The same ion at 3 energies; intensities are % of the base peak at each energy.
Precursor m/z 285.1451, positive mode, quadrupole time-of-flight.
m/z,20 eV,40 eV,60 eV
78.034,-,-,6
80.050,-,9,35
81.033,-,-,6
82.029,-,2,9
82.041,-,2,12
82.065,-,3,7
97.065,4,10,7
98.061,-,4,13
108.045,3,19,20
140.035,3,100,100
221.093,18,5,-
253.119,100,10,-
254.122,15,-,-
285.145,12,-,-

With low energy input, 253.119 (C12H17N2O4+) is the prominent product ion; with high energy input, 140.035 (C6H6NO3+) is.
1. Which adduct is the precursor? [M+H]+
2. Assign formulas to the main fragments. 253.119 C12H17N2O4+, 221.093 C11H13N2O3+, 140.035 C6H6NO3+, 108.045 C6H6NO+, 98.061 C5H8NO+, 82.041 C5H6O+, 80.050 C5H6N+
3. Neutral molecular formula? C13H20N2O5
4. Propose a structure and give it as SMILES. COCc1cc(C(=O)N2CC(OC)CC2COC)no1
5. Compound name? 3-[(2S,4S)-4-methoxy-2-(methoxymethyl)pyrrolidine-1-carbonyl]-5-(methoxymethyl)-1,2-oxazole
